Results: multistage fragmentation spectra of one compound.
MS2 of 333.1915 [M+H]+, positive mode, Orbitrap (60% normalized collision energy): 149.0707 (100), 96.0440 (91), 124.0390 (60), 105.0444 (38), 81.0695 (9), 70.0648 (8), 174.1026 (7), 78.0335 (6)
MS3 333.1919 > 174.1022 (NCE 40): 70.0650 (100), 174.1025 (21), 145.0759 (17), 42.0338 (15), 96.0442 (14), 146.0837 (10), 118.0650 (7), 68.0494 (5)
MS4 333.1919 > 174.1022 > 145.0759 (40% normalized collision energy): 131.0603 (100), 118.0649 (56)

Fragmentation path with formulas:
C17H25N4O3+ -(C7H13NO3)-> C10H12N3+ -(CH3N)-> C9H9N2+
{"formula": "C17H24N4O3", "smiles": "O=C(NC1CCC(O)CC1)N1CCN(C(=O)c2ccccn2)CC1"}
